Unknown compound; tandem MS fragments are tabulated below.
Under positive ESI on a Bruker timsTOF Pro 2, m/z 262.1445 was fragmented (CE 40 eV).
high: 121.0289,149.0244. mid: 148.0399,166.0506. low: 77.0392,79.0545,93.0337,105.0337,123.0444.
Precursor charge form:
[M+H]+
Predicted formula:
C15H19NO3
2D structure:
CC(C)N(C(=O)c1cccc(C(=O)O)c1)C1CCC1
